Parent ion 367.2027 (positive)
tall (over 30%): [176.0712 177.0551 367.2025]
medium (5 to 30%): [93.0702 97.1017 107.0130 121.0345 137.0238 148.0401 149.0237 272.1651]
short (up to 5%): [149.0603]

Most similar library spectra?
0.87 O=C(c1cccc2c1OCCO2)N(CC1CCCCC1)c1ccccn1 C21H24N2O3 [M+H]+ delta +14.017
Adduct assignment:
[M+H]+
Give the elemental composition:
C22H26N2O3
Exercise: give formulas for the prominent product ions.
272.1651 C17H22NO2+, 177.0551 C10H9O3+, 176.0712 C10H10NO2+, 149.0237 C8H5O3+, 137.0238 C7H5O3+
Calculate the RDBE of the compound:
11
What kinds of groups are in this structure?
amide; benzene ring; pyridine
Give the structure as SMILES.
c1(C(=O)N(CC2CCCCC2)c2ccccn2)ccc2c(c1)OCCCO2
Instrument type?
Bruker timsTOF Pro 2
CE:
20/40/60 eV combined
CCS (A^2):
193.8
